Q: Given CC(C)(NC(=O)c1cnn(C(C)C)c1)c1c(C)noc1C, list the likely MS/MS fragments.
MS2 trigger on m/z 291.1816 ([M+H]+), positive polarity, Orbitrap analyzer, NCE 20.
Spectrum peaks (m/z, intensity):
BEGIN PEAKS
96.0806[39]
112.0504[32]
137.0708[171]
138.0912[999]
154.0974[516]
194.1287[31]
291.1816[143]
END PEAKS
